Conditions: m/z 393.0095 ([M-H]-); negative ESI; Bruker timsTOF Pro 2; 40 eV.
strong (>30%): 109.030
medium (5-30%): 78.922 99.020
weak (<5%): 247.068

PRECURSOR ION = C16H14BrN2O5-
FORMULA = C16H15BrN2O5
NAME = 2-[(5-bromofuran-2-yl)formamido]-N-[(2,3-dihydro-1,4-benzodioxin-2-yl)methyl]acetamide
SMILES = O=C(CNC(=O)c1ccc(Br)o1)NCC1COc2ccccc2O1
